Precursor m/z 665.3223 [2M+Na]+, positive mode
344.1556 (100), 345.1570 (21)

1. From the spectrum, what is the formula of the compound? C17H21F2N3O
2. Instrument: Bruker timsTOF Pro 2
3. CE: 20/40/60 eV combined
